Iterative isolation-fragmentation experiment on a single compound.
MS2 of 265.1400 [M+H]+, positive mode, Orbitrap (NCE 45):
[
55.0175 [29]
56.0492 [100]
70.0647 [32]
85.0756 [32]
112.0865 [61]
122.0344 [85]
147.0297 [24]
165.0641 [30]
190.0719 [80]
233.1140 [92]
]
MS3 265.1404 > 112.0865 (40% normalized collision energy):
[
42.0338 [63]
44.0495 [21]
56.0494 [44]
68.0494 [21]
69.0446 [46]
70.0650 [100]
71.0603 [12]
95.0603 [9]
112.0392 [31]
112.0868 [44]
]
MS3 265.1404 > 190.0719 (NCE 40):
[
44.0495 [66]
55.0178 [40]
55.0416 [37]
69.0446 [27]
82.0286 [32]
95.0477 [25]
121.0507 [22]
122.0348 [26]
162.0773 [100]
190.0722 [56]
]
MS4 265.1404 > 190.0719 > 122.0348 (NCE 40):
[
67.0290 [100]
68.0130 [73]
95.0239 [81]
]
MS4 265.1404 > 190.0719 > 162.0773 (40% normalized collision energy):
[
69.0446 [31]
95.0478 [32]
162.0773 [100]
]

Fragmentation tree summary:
C11H17N6O2+ -(C3H9NO)-> C8H8N5O+ -(CO)-> C7H8N5+
Question: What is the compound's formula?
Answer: C11H16N6O2
Question: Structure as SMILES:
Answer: COCc1cc(=O)n2[nH]c(N3CCNCC3)nc2n1
